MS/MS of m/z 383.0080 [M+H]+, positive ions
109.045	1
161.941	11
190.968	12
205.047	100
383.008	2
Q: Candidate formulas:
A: C13H10ClF3N2O4S (+1.4 ppm), C12H12Cl2F4O5 (+2.4 ppm), C10H6ClF3N6O5 (-8.7 ppm); 208 CHNOPSFCl formulas within 10 ppm
Q: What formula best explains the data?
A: C13H10ClF3N2O4S
Q: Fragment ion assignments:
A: 205.047 C9H8F3O2+; 190.968 C5H4ClN2O2S+; 161.941 C4HClNO2S+
Q: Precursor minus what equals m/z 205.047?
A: C4H3ClN2O2S
Q: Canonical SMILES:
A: COc1cccc(OC(F)(F)F)c1CNC(=O)c1snc(O)c1Cl
Q: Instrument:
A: Bruker timsTOF Pro 2
Q: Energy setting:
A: 20 eV
Q: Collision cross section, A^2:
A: 173.7
